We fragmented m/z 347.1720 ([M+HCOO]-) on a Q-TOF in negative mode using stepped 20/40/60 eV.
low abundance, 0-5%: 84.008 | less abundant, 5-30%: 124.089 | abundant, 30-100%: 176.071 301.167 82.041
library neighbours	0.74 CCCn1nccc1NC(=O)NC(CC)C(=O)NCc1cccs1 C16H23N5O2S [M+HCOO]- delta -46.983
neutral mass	302.1743
formula	C16H22N4O2
fragments	301.167 C16H21N4O2-; 176.071 C10H10NO2-; 124.089 C6H10N3-; 84.008 C3H2NO2-; 82.041 C3H4N3-
neutral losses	CH2O2 (formic acid from the adduct) to 301.167
smiles	CC(C)n1nccc1NC(=O)NC(CO)Cc1ccccc1
